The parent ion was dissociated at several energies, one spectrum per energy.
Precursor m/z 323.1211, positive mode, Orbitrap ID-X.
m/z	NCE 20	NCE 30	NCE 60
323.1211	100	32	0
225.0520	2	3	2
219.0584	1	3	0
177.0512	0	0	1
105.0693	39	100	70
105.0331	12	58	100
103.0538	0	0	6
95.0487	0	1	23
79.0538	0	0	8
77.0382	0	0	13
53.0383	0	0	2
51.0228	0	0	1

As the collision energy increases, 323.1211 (C19H19N2OS+) gives way to 105.0331 (C7H5O+) as the dominant ion.
Which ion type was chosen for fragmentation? [M+H]+
Exercise: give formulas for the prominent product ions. 105.0693 C8H9+, 105.0331 C7H5O+, 77.0382 C6H5+
Identify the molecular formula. C19H18N2OS
Which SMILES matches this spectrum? Cc1csc(=NC(=O)c2ccccc2)n1CCc1ccccc1
